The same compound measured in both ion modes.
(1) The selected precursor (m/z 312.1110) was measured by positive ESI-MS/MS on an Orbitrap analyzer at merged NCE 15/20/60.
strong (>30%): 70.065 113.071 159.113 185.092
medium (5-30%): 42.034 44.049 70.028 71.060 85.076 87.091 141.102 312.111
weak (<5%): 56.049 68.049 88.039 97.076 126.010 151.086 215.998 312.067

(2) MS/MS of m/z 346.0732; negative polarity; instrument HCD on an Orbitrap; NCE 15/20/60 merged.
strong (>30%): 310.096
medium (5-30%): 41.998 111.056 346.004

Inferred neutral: 311.1037 from 312.1110 as [M+H]+; 311.1038 from 346.0732 as [M+Cl]-
{"formula": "C14H18ClN3O3", "fragments": "from the [M+H]+ precursor, 185.092 C8H13N2O3+; 159.113 C7H15N2O2+; 113.071 C5H9N2O+; 87.091 C4H11N2+; 70.065 C4H8N+", "smiles": "CCOC(=O)N1CCN(C(=O)Nc2cccc(Cl)c2)CC1"}
